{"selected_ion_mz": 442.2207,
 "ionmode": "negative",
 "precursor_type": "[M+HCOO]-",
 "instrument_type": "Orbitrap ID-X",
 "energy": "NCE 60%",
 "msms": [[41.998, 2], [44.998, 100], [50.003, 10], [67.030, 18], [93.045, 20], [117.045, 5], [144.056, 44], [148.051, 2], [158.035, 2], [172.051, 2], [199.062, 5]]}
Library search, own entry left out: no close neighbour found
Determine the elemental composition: C20H27N7O2
Please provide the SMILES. O=C(CN1CCN(C(=O)NCc2cccnc2-n2ccnc2)CC1)N1CCCC1
